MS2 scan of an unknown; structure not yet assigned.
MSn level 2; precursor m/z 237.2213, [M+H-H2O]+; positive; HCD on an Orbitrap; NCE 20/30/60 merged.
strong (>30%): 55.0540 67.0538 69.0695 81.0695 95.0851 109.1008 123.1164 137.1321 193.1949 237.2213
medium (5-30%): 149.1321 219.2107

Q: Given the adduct [M+H-H2O]+, what is the neutral mass? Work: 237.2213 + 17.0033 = 254.2246 Da.
Which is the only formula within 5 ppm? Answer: C16H30O2 (0.0 ppm, RDBE 2).
Consistent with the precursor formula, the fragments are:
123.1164 C9H15+, loss of C7H14O
109.1008 C8H13+, loss of C8H16O
95.0851 C7H11+, loss of C9H18O
81.0695 C6H9+, loss of C10H20O
67.0538 C5H7+, loss of C11H22O
Structure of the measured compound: Ambroxdiol, C16H30O2, CC1(C)CCCC2(C)C1CCC(C)(O)C2CCO.
